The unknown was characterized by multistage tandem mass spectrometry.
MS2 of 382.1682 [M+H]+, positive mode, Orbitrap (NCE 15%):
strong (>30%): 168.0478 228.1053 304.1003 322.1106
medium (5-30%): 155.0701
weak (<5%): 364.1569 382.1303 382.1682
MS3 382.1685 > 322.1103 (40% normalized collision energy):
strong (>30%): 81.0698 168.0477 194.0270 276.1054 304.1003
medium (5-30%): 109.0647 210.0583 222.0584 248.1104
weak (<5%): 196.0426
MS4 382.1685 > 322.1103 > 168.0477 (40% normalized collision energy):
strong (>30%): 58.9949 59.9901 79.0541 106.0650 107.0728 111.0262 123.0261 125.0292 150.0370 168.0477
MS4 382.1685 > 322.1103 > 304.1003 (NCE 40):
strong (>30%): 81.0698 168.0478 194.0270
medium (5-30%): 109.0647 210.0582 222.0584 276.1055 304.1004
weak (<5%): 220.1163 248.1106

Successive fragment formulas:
C19H28NO5S+ -(C3H8O)-> C16H20NO4S+ -(C8H10O3)-> C8H10NOS+
C19H28NO5S+ -(C3H8O)-> C16H20NO4S+ -(H2O)-> C16H18NO3S+
Q: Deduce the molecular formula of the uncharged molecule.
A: C19H27NO5S
Q: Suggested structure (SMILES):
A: CCc1c(C)sc(NC(=O)C2CCCCC2C(=O)O)c1C(=O)OC(C)C
Q: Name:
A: 2-({[4-ethyl-3-(isopropoxycarbonyl)-5-methyl-2-thienyl]amino}carbonyl)cyclohexanecarboxylic acid
